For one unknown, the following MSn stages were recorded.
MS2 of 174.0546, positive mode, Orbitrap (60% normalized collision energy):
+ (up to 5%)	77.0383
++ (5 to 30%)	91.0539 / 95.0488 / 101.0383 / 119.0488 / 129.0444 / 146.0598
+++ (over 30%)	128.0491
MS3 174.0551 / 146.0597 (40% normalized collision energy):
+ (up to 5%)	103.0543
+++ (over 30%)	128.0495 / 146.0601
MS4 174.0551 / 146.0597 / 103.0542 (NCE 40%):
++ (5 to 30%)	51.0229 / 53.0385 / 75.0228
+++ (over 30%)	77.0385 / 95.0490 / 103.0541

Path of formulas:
C10H8NO2+, minus CO gives C9H8NO+, minus CHNO gives C8H7+
- Which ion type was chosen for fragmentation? [M+H]+
- Formula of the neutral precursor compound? C10H7NO2
- Identify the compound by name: Isoquinoline-1-carboxylic acid
- Elucidated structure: O=C(O)c1nccc2ccccc12
